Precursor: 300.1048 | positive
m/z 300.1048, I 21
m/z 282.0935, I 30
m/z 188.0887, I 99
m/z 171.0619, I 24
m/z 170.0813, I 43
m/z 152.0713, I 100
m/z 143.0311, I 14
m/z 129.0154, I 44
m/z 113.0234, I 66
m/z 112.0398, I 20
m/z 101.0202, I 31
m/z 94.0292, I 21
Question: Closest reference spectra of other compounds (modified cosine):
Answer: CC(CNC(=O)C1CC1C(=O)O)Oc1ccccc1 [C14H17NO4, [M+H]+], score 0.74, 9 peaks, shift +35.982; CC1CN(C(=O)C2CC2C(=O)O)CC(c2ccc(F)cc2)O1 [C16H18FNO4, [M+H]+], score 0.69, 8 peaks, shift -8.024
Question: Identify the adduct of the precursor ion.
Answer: [M+H]+
Question: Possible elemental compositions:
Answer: C9H13N7O5 (-1.0 ppm), C14H15F2NO4 (+2.0 ppm), C14H19Cl2N3 (+6.4 ppm); 38 CHNOPSFCl formulas within 10 ppm
Question: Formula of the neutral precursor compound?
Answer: C14H15F2NO4
Question: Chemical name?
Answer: 2-{[1-(2,4-difluorophenoxy)propan-2-yl]carbamoyl}cyclopropane-1-carboxylic acid
Question: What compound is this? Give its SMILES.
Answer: C(=O)(O)C1CC1C(=O)NC(C)COc1ccc(F)cc1F
Question: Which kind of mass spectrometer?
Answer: Bruker timsTOF Pro 2
Question: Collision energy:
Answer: stepped 20/40/60 eV
Question: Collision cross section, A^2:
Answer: 167.8
